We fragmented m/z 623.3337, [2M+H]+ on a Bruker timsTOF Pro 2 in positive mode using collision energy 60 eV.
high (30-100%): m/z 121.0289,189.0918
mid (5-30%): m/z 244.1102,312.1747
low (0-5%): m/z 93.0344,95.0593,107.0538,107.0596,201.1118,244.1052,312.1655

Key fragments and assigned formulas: 189.0918 C12H13O2+; 121.0289 C7H5O2+. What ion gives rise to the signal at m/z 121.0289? C7H5O2+. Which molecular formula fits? C18H21N3O2. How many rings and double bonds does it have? 10. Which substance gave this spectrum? 5-[3-(cyclopentyloxy)benzoyl]-1H,4H,5H,6H,7H-pyrazolo[4,3-c]pyridine. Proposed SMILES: O=C(c1cccc(OC2CCCC2)c1)N1CCc2[nH]ncc2C1.
